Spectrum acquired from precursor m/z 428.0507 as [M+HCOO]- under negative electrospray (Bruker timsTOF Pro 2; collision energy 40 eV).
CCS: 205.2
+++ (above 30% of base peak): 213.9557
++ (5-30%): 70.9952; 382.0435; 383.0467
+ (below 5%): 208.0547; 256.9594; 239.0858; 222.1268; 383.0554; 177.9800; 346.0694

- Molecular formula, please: C16H18ClN3O2S2
- Can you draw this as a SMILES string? CCC(=O)N1CCC(NC(=O)Cc2csc(-c3ccc(Cl)s3)n2)C1
